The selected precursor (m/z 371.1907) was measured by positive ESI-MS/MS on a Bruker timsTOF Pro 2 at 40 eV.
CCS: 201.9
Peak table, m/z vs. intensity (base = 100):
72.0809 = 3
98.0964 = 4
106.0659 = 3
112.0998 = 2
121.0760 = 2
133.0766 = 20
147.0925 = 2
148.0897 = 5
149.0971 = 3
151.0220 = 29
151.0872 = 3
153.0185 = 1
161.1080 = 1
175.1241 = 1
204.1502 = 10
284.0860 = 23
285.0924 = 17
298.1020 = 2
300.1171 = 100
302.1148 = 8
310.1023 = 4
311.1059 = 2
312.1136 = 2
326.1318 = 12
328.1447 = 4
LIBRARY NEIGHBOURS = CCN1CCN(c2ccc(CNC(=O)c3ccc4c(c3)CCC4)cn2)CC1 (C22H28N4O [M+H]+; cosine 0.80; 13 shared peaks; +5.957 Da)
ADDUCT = [M+H]+
CANDIDATE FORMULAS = C12H28ClFN8S (+1.1 ppm), C17H27FN4O2S (-1.2 ppm), C20H26N4OS (+1.9 ppm), C17H36ClO2PS (-7.5 ppm); 63 CHNOPSFCl formulas within 10 ppm
FORMULA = C20H26N4OS
FRAGMENTS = 300.1171 C16H18N3OS+; 284.0860 C15H14N3OS+; 151.0220 C8H7OS+
SMILES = CCN1CCN(c2ccc(CNC(=O)c3ccc(SC)cc3)cn2)CC1
